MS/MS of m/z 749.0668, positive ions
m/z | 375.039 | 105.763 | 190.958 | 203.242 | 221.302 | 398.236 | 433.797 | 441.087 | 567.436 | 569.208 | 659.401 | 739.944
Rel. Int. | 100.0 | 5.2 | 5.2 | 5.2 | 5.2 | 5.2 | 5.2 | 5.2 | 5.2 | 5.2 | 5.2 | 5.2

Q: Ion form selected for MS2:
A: [2M+H]+
Q: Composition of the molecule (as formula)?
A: C14H19BrN2O3S
Q: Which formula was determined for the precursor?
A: C28H39Br2N4O6S2+
Q: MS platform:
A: Bruker timsTOF Pro 2
Q: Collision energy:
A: 20 eV
Q: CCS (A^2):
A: 251.4
